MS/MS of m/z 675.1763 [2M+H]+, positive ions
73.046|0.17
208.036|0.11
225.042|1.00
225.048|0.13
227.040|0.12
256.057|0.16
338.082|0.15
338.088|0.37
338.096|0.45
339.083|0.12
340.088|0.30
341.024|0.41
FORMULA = C15H16ClN3O4
SMILES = Cc1nnc(C2COCCN2C(=O)COc2cccc(Cl)c2)o1
INSTRUMENT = Bruker timsTOF Pro 2
COLLISION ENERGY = 40 eV
CCS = 241.2
